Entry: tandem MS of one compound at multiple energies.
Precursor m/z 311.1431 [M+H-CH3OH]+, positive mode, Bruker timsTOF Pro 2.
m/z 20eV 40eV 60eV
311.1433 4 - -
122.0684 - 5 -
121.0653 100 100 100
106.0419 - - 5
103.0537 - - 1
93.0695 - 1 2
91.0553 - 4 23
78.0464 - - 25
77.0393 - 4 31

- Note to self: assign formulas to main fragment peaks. 121.0653 C8H9O+; 91.0553 C7H7+; 78.0464 C6H6+; 77.0393 C6H5+
- Formula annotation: C16H26N2O4S
- Propose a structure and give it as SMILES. COCCS(=O)(=O)N1CCCN(Cc2ccc(OC)cc2)CC1
- Record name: 1-(2-methoxyethanesulfonyl)-4-[(4-methoxyphenyl)methyl]-1,4-diazepane
